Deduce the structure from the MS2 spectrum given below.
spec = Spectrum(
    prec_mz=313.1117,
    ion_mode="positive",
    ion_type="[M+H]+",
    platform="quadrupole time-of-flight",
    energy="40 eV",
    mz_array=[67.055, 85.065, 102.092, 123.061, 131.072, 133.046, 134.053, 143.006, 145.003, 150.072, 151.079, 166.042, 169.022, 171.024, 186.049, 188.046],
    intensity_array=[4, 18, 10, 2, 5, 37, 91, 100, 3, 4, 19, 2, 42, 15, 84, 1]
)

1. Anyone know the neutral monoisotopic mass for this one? 312.1041
2. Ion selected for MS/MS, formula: C15H19ClFN2O2+
3. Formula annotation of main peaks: 186.049 C9H10ClFN+, 143.006 C7H5ClF+, 134.053 C9H7F+
4. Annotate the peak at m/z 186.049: C9H10ClFN+
5. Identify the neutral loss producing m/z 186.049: C6H9NO2
6. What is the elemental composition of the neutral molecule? C15H18ClFN2O2
7. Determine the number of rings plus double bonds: 7
8. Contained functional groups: urea; benzene ring; aryl fluoride; aryl chloride
9. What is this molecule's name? 3-[(1R,2S)-2-(4-chloro-3-fluorophenyl)cyclopropyl]-1-(oxan-4-yl)urea
10. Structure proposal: O=C(NC1CCOCC1)NC1CC1c1ccc(Cl)c(F)c1
